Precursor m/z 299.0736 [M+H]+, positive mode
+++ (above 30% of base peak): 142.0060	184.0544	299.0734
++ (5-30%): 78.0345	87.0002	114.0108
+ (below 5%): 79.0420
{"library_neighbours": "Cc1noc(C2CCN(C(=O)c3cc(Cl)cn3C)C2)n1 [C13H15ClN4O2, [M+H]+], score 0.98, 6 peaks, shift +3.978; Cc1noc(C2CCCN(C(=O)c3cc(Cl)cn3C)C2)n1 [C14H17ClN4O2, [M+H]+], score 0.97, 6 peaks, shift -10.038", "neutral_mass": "298.0655", "formula": "C12H15ClN4OS", "fragments": "184.0544 C7H10N3OS+, 142.0060 C6H5ClNO+, 114.0108 C5H5ClN+, 79.0420 C5H5N+, 78.0345 C5H4N+", "smiles": "CC(C)Cc1nnc(NC(=O)c2cc(Cl)cn2C)s1", "instrument": "Bruker timsTOF Pro 2", "collision_energy": "20/40/60 eV combined", "ccs": "170.8"}
